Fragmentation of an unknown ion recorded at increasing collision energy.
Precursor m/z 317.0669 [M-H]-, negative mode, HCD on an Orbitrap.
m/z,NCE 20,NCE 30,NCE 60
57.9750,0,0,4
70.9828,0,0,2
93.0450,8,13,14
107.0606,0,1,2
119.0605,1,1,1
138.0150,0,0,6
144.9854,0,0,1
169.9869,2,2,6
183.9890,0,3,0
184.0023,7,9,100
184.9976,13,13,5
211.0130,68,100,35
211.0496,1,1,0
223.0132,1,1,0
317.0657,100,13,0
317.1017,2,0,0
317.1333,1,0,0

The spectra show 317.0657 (C15H11F2N4S-) as the strongest signal at low energy, with 184.0023 (C8H4F2NS-) taking its place at high energy.
formula	C15H12F2N4S
smiles	n1ccccc1N1CC(Nc2nc3c(F)cc(F)cc3s2)C1
